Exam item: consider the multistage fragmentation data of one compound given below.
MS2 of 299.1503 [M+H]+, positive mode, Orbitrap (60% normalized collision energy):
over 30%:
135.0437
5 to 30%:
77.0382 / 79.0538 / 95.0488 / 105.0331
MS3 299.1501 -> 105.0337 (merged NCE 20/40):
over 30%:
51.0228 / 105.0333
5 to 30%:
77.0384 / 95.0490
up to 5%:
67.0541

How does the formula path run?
C16H19N4O2+ -(C9H14N4O)-> C7H5O+
FORMULA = C16H18N4O2
CLASS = Diazinanes / Piperazines
SMILES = c1cnc(N2CCN(Cc3ccc4c(c3)OCO4)CC2)nc1
NAME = piribedil
